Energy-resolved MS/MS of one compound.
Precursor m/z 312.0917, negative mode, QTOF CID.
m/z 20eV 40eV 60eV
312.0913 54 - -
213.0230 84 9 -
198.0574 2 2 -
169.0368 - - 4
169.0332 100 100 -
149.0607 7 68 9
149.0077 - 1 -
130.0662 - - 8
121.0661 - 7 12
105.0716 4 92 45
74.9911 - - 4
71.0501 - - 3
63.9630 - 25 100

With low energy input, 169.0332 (C8H9O2S-) is the prominent product ion; with high energy input, 63.9630 (O2S-) is.
Question: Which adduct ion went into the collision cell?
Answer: [M-H]-
Question: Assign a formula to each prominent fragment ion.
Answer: 213.0230 C9H9O4S-; 169.0332 C8H9O2S-; 149.0607 C9H9O2-; 121.0661 C8H9O-; 105.0716 C8H9-; 63.9630 O2S-
Question: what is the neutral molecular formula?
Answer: C14H19NO5S
Question: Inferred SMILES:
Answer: CCC1(O)CN(S(=O)(=O)c2cc(C(=O)O)c(C)cc2C)C1
